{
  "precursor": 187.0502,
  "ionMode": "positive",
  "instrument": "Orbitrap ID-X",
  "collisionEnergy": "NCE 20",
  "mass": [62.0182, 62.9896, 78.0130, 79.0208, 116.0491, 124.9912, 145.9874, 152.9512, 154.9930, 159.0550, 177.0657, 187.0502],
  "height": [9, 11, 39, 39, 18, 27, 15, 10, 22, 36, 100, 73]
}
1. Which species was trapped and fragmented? [M+H-H2O]+
2. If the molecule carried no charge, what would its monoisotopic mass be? 204.0535
3. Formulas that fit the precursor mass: C10H8N2O3 (0.0 ppm), C8H10F2N2S (+1.0 ppm), C7H12ClF3O (+3.0 ppm), C5H9ClN6O (+4.2 ppm); 6 CHNOPSFCl formulas within 5 ppm
4. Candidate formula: C10H8N2O3
5. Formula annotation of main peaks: 159.0550 C9H7N2O+
6. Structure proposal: O=C(O)c1cccc(-n2cc[nH]c2=O)c1
